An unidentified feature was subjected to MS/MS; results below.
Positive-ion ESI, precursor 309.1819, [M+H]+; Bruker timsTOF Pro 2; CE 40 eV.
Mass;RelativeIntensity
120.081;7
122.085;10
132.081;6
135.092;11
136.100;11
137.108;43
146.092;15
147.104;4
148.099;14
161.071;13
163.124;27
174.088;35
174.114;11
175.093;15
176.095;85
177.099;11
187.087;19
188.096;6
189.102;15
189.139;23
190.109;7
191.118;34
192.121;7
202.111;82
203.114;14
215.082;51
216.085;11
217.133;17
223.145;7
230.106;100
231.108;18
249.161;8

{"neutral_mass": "308.1736", "formula": "C16H24N2O4", "rdbe": "6", "smiles": "c1(C)cc(NC(=O)C(C)OC)c(C)cc1NC(=O)C(C)OC"}
